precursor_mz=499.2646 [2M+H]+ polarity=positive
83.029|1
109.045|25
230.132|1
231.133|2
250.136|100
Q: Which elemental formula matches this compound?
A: C13H16FN3O
Q: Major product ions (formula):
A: 109.045 C7H6F+
Q: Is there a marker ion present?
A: 109.045 = fluorobenzyl
Q: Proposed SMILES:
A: CC(C)(C)c1nnc(NCc2ccc(F)cc2)o1
Q: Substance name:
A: 5-tert-butyl-N-[(4-fluorophenyl)methyl]-1,3,4-oxadiazol-2-amine
Q: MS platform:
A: Bruker timsTOF Pro 2
Q: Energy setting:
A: 20/40/60 eV combined
Q: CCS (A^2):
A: 224.9
